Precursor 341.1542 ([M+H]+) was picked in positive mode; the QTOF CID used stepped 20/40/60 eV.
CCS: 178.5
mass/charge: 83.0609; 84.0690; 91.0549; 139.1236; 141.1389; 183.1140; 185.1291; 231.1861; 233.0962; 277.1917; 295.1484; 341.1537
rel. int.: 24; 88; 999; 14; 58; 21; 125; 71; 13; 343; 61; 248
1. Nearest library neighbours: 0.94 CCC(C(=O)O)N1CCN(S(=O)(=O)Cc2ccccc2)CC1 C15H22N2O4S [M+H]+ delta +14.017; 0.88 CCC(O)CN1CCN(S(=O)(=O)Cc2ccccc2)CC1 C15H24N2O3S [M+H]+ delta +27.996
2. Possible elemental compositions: C13H25FN2O5S (+0.3 ppm), C11H19F3N6O3 (-0.4 ppm), C16H24N2O4S (+3.7 ppm); 57 CHNOPSFCl formulas within 10 ppm
3. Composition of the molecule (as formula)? C16H24N2O4S
4. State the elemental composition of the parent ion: C16H25N2O4S+
5. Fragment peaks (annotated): 295.1484 C15H23N2O2S+; 185.1291 C9H17N2O2+; 141.1389 C8H17N2+; 91.0549 C7H7+; 84.0690 C4H8N2+
6. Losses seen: CH2O2 (formic acid (or H2O + CO)) to 295.1484
7. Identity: 2-(4-phenylmethanesulfonylpiperazin-1-yl)pentanoic acid
8. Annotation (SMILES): C(CC)C(C(=O)O)N1CCN(S(=O)(=O)Cc2ccccc2)CC1
